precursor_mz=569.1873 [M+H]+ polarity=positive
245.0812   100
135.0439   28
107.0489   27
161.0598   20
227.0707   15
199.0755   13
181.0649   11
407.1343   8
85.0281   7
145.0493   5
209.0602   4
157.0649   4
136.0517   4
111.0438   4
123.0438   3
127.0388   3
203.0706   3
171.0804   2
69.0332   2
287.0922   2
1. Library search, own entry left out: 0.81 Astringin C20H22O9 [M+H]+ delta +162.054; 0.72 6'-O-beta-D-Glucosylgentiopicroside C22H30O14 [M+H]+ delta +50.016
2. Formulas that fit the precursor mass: C23H32F3N2O9P (+0.5 ppm), C26H32O14 (+1.4 ppm), C21H33Cl2F2N8O2P (-1.6 ppm), C20H34ClFN8O4S2 (-2.9 ppm); 347 CHNOPSFCl formulas within 5 ppm
3. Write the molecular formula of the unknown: C26H32O14
4. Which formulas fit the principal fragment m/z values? 245.0812 C14H13O4+; 135.0439 C8H7O2+; 107.0489 C7H7O+
5. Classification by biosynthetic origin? Shikimates and Phenylpropanoids / Stilbenoids
6. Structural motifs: phenol, alcohol, glycoside, benzene ring
7. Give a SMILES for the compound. C1(Oc2cc(O)cc(C=Cc3ccc(OC4OC(CO)C(O)C(O)C4O)cc3O)c2)OC(CO)C(O)C(O)C1O
8. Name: Mulberroside A
9. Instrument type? Orbitrap ID-X
10. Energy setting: stepped or merged NCE 15/20/60
